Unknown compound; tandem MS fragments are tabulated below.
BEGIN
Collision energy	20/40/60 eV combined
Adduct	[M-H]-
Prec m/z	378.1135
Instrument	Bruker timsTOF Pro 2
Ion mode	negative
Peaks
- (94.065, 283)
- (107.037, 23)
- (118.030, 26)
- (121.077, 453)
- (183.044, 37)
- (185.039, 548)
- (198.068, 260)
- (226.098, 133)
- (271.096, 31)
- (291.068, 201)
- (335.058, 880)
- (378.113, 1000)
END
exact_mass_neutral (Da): 379.1202. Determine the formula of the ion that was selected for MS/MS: C17H20N3O5S-. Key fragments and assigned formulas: 335.058 C14H13N3O5S-; 185.039 C7H9N2O2S-; 121.077 C7H9N2-; 94.065 C6H8N-. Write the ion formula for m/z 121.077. C7H9N2-. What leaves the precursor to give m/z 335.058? C3H7. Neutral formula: C17H21N3O5S. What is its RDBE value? 9. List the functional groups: carboxylic acid; aniline nitrogen; sulfonamide; benzene ring; pyrazole. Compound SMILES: N(c1cccc(C(=O)O)c1OC(C)C)S(=O)(=O)c1c(C2CC2)cnn1C.
